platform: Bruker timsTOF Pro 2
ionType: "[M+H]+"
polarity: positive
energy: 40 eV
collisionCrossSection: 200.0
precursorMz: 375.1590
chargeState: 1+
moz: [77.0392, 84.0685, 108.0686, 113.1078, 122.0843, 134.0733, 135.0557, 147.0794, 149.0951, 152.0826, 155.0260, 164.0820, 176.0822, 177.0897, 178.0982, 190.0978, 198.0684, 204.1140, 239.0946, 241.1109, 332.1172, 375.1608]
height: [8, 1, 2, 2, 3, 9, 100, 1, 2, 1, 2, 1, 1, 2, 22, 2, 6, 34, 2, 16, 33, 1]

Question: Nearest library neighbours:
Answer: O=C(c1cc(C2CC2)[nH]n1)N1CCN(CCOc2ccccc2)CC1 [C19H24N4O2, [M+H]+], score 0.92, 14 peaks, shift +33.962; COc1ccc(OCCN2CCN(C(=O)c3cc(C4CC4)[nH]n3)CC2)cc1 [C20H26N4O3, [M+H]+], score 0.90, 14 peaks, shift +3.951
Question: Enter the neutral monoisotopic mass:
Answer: 374.1510
Question: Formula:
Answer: C19H23ClN4O2
Question: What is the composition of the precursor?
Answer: C19H24ClN4O2+
Question: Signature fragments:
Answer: 77.0392 = phenyl
Question: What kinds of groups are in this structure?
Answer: amide, tertiary amine, benzene ring, piperazine, pyrazole, aryl chloride
Question: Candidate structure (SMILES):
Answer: O=C(c1cc(C2CC2)[nH]n1)N1CCN(CCOc2ccc(Cl)cc2)CC1
